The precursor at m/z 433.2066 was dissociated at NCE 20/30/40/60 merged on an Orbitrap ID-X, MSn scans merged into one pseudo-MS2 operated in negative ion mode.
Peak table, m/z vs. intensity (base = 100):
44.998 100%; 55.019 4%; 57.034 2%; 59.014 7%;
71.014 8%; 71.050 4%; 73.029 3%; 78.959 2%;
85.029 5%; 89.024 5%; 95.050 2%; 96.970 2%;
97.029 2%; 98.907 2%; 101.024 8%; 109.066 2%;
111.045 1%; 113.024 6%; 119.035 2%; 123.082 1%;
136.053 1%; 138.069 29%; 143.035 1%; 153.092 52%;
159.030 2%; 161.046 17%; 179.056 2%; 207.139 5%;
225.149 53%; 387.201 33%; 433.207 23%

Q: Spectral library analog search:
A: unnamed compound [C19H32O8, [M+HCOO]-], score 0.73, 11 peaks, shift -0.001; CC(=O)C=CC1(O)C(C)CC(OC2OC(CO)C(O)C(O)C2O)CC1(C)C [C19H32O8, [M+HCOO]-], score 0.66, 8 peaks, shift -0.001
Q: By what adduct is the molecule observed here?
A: [M+HCOO]-
Q: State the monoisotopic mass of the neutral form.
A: 388.2097
Q: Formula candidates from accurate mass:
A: C18H27F3N4O2 (-0.6 ppm), C11H27F3N10S (-2.3 ppm), C14H34FN4O3PS (+2.8 ppm), C19H32O8 (-3.4 ppm), C21H34F2S2 (+3.6 ppm); 32 CHNOPSFCl formulas within 5 ppm
Q: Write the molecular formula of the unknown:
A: C19H32O8
Q: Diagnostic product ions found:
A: 113.024 = hexuronic-acid or hexose ring fragment; 59.014 = acetate or sugar cross-ring ion
Q: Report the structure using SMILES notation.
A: C1(CO)OC(OC(C)C=CC2(O)C(C)CC(=O)CC2(C)C)C(O)C(O)C1O
Q: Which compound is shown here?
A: Dihydroroseoside
